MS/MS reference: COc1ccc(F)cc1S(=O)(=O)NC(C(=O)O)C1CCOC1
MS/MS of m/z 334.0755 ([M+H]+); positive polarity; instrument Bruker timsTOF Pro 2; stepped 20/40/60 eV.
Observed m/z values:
tall, over 30% | 95.030 [C6H4F+] / 97.046 [C6H6F+] / 100.076 [C5H10NO+] / 189.003 [C7H6FO3S+] / 288.071 [C12H15FNO4S+]
medium, 5 to 30% | 71.050 [C4H7O+] / 75.024 / 77.039 / 82.065 [C5H8N+] / 83.049 [C5H7O+] / 101.061 [C5H9O2+] / 110.017 [C6H3FO+] / 113.040 [C6H6FO+] / 141.036 / 218.028 [C8H9FNO3S+] / 258.061 [C11H13FNO3S+]
Collision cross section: 163.9
